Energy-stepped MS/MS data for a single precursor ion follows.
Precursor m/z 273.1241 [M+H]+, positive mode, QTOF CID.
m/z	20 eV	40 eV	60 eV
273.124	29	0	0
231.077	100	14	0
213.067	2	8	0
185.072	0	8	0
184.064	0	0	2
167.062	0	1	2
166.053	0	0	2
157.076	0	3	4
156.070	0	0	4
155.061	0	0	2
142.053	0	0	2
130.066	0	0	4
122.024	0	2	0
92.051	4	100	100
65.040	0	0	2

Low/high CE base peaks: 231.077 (C12H11N2O3+) / 92.051 (C6H6N+).
1. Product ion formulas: 231.077 C12H11N2O3+; 92.051 C6H6N+
2. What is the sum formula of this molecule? C15H16N2O3
3. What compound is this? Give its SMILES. c1c(C(=O)OC(C)C)ccn(Cc2ccccn2)c1=O
